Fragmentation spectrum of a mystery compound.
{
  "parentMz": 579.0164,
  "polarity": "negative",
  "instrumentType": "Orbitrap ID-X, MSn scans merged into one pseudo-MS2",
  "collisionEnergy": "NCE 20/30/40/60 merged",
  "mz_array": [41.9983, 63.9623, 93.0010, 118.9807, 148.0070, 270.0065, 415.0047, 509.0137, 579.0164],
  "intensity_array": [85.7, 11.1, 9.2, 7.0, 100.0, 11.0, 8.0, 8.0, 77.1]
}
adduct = [M-H]-
formula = C23H18Cl2F4N2O5S
smiles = CS(=O)(=O)CC(=O)N1CC2(C1)OCc1cc(C3=NOC(c4cc(Cl)c(F)c(Cl)c4)(C(F)(F)F)C3)ccc12
name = Sarolaner
